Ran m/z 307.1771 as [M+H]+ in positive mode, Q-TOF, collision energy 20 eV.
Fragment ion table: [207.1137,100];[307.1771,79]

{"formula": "C15H22N4O3", "fragments": "207.1137 C11H15N2O2+", "smiles": "CCn1ccnc1C1OCCCC1C(=O)N1CCNC(=O)C1"}
